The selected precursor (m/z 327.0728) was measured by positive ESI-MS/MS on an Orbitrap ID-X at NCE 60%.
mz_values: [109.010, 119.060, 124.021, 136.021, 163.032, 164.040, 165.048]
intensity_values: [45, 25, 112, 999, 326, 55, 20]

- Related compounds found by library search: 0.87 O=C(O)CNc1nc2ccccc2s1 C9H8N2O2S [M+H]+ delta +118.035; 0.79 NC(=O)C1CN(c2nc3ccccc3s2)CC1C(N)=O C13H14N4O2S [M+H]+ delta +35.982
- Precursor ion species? [M+H]+
- Calc. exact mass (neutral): 326.0660
- Possible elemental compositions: C8H16ClN6O4P (-1.2 ppm), C16H14N4S2 (-1.4 ppm), C12H11FN4O6 (-2.3 ppm), C10H11ClN8O3 (+3.9 ppm), C10H11ClF4N6 (-4.5 ppm); 43 CHNOPSFCl formulas within 5 ppm
- what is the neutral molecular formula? C16H14N4S2
- Precursor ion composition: C16H15N4S2+
- Structure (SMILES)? c1ccc2c(c1)N=C(NNC1=Nc3ccccc3SC1)CS2
